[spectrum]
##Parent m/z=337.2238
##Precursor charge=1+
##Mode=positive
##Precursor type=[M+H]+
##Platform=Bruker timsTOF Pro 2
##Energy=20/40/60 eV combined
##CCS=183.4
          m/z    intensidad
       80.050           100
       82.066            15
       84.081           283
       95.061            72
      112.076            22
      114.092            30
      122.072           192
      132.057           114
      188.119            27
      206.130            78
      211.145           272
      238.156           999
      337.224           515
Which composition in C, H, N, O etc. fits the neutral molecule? C17H28N4O3. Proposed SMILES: C1C(OC)CN(Cc2noc(C(C)(C)C)n2)C1C(=O)N1CCCC1.
